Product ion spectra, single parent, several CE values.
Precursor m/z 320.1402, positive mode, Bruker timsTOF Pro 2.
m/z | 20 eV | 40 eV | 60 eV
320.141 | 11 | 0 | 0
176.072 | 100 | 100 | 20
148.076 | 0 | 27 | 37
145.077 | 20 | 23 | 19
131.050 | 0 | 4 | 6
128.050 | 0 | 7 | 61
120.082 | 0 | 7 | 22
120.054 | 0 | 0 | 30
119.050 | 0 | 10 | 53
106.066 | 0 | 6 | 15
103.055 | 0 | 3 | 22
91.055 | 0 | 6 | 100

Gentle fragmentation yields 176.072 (C10H10NO2+) as the main ion, while stronger fragmentation makes 91.055 (C7H7+) the main ion.
1. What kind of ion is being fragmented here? [M+H]+
2. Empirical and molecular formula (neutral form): C19H17N3O2
3. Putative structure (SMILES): N(c1ccc2ccccc2n1)C(C)c1ccc2c(c1)NC(=O)CO2
